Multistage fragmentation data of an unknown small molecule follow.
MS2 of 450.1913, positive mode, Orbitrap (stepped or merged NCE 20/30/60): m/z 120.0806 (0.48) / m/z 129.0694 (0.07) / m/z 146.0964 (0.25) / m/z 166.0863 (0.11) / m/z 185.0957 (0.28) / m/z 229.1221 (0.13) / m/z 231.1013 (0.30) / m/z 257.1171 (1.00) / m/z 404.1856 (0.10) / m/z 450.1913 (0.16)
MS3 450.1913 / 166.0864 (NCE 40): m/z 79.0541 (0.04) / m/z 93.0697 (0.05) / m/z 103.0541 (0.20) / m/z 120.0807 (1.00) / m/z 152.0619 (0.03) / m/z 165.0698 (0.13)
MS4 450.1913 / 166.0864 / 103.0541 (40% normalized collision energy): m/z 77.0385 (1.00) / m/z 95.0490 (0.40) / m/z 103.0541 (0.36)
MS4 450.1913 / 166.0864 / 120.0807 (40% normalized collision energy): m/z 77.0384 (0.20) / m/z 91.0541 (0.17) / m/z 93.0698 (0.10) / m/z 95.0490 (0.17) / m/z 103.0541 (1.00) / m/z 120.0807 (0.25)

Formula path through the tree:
C26H28NO6+, minus C17H16O4 gives C9H12NO2+, minus CH5NO2 gives C8H7+
C26H28NO6+, minus C17H16O4 gives C9H12NO2+, minus CH2O2 gives C8H10N+
1. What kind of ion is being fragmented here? [M+H]+
2. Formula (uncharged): C26H27NO6
3. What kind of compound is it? Carboxylic acids and derivatives / Amino acids, peptides, and analogues
4. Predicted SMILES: O(c1ccc2c3c(c(=O)oc2c1C)CCCC3)C(C)C(=O)NC(Cc1ccccc1)C(=O)O
